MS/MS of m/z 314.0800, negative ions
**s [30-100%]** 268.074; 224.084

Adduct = [M+HCOO]-
Formula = C13H16ClNO3
Fragments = 268.074 C13H15ClNO3-, 224.084 C12H15ClNO-
Smiles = CC(C)(C)C(=O)NCc1ccc(Cl)c(C(=O)O)c1
Instrument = Orbitrap ID-X
Collision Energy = merged NCE 15/20/60
